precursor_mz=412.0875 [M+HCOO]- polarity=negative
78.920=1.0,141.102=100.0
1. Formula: C16H22BrN3O2
2. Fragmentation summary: 141.102 C7H13N2O-
3. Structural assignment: CC(NC(=O)N1CCCC(CC(N)=O)C1)c1ccc(Br)cc1
4. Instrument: Bruker timsTOF Pro 2
5. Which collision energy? 40 eV
6. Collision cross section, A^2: 190.3
